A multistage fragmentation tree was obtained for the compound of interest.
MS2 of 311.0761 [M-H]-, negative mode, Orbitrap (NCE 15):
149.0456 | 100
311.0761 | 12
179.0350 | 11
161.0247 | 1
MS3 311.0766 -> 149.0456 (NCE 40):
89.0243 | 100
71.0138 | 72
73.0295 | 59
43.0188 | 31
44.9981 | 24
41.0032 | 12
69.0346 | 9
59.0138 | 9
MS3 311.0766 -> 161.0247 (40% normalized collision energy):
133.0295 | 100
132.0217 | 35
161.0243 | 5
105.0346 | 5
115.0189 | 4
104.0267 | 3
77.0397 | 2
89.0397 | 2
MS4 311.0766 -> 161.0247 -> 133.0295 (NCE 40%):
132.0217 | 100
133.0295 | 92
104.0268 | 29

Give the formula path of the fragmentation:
C14H15O8- -(C9H6O3)-> C5H9O5-
C14H15O8- -(C5H10O5)-> C9H5O3- -(CO)-> C8H5O2-
Question: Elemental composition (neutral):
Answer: C14H16O8
Question: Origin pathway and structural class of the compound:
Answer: Shikimates and Phenylpropanoids / Phenylpropanoids (C6-C3) / Cinnamic acids and derivatives
Question: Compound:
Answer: (2S,3S)-2-[(E)-3-(3,4-dihydroxyphenyl)prop-2-enoyl]oxy-3,4-dihydroxy-2-methylbutanoic acid
Question: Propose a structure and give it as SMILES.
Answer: CC(OC(=O)C=Cc1ccc(O)c(O)c1)(C(=O)O)C(O)CO
Question: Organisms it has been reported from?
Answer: Bidens pilosa
